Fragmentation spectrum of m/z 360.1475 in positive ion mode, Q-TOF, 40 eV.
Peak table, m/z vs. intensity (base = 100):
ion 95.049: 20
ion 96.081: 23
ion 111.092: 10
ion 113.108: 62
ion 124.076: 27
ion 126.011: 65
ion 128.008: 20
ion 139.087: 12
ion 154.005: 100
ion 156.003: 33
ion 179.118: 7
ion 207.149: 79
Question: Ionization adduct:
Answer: [M+H]+
Question: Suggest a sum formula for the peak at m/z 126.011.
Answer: C6H5ClN+
Question: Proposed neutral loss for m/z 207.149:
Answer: C7H4ClNO
Question: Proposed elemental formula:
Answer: C19H22ClN3O2
Question: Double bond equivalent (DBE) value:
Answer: 10
Question: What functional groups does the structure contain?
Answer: amide; pyridine; piperidine; pyrrolidine; aryl chloride
Question: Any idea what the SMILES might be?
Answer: O=C(Cc1ccc(Cl)cn1)N1CC2CC(C1)N(C(=O)C1CC13CC3)C2
